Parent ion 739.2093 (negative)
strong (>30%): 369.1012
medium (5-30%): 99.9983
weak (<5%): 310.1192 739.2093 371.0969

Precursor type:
[2M-H]-
What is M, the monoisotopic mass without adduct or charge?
370.1075
Empirical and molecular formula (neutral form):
C16H17F3N4OS
Peak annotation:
99.9983 C2H2N3S-
Any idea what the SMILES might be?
O=C(NCC1(c2cccc(C(F)(F)F)c2)CCCC1)Nc1nncs1
Which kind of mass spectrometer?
Bruker timsTOF Pro 2
CE:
stepped 20/40/60 eV
Collision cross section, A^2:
255.9
